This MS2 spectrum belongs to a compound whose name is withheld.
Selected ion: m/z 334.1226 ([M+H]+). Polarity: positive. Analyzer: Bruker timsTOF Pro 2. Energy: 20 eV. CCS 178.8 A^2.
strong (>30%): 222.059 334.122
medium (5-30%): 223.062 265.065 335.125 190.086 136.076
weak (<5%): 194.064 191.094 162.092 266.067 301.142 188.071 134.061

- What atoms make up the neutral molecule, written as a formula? C16H19N3O3S
- Present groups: lactam, methoxy, thioether, benzene ring
- Connectivity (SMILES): CCCc1nnc(SC2CCN(c3ccccc3OC)C2=O)o1
- Record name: 1-(2-methoxyphenyl)-3-[(5-propyl-1,3,4-oxadiazol-2-yl)sulfanyl]pyrrolidin-2-one
